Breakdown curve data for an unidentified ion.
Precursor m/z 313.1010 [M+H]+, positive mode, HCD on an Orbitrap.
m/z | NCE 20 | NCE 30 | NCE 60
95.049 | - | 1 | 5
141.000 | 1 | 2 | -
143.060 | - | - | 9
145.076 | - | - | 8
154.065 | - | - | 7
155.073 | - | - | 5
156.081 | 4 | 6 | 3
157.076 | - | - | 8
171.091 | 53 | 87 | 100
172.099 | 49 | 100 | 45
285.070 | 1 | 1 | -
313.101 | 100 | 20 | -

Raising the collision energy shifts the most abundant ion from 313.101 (C17H17N2O2S+) to 171.091 (C11H11N2+).
FRAGMENTS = 172.099 C11H12N2+; 171.091 C11H11N2+
FORMULA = C17H16N2O2S
SMILES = c12c(n(S(=O)(=O)c3ccccc3)c3cccc(N)c13)CCC2
